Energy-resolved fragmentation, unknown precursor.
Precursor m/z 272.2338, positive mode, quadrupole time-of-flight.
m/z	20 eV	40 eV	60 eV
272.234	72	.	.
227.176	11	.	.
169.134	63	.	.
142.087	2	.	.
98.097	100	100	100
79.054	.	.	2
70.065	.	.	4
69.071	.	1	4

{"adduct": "[M+H]+", "formula": "C14H29N3O2", "smiles": "CCNC(=O)N1CCC(CN(CCO)C(C)C)CC1"}
